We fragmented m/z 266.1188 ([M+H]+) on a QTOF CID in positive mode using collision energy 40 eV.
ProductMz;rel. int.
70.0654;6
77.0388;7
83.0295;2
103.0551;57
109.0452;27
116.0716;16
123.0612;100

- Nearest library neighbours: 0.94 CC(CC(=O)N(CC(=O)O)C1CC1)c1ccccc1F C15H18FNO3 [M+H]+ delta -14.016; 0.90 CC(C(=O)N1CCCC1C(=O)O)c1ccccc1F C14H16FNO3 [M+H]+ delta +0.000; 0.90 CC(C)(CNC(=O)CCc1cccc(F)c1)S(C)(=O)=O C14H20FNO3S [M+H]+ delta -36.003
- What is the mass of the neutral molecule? 265.1114
- Which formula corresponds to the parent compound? C14H16FNO3
- What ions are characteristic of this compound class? 109.0452 = fluorobenzyl; 77.0388 = phenyl
- Structure, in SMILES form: O=C(O)CN(C(=O)CCc1ccccc1F)C1CC1
